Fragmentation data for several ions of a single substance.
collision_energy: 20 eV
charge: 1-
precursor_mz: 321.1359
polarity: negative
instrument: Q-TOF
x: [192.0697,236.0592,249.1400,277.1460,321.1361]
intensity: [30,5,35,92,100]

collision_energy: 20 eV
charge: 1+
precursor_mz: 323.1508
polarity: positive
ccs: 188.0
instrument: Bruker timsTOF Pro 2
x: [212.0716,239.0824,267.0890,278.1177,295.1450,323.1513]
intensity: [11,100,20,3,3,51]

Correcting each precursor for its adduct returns 322.1432 from 321.1359 as [M-H]-; 322.1435 from 323.1508 as [M+H]+.
Formula: C18H18N4O2
Fragments: from the [M-H]- precursor, 277.1460 C17H17N4-
Name: 2-[2-(1-tert-butyl-1H-1,2,3-triazol-4-yl)ethenyl]quinoline-6-carboxylic acid
Smiles: c1cc(C(=O)O)cc2ccc(C=Cc3cn(C(C)(C)C)nn3)nc12
